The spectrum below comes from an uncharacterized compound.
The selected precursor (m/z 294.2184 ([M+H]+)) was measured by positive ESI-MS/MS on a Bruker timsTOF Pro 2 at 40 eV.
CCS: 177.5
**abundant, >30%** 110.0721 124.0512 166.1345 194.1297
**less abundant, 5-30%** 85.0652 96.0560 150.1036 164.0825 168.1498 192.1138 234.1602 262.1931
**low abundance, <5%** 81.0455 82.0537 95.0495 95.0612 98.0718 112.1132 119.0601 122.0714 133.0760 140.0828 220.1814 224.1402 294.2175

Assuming [M+H]+, what neutral mass results? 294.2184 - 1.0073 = 293.2111 Da.
10 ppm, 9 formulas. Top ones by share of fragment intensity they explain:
C9H27N9S +0.4 ppm, 67%
C13H28FN3O3 -1.2 ppm, 88%
C16H27N3O2 +2.7 ppm, 100%
C14H32NO3P -2.9 ppm, 99%
Candidate C16H27N3O2 preferred (+2.7 ppm, RDBE 5); candidates such as C14H32NO3P achieve the same coverage only with more heteroatom kinds.
Taking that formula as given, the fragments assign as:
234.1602 C13H20N3O+, loss of C3H8O
194.1297 C10H16N3O+, loss of C6H12O
192.1138 C10H14N3O+, loss of C6H14O
166.1345 C9H16N3+, loss of C7H12O2
164.0825 C8H10N3O+, loss of C8H18O
124.0512 C5H6N3O+, loss of C11H22O
110.0721 C5H8N3+, loss of C11H20O2
96.0560 C4H6N3+, loss of C12H22O2
85.0652 C5H9O+, loss of C11H19N3O
Fragments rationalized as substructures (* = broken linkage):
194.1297 *C(=O)Nc1cnn(CCC(C)C)c1C
192.1138 *C(=O)Nc1cnn(CCC(C)C)c1C
166.1345 *Nc1cnn(CCC(C)C)c1C
164.0825 *CCn1ncc(NC(=O)C*)c1C
With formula C16H27N3O2, the structure that explains the spectrum is COC1(CC(=O)Nc2cnn(CCC(C)C)c2C)CCC1.
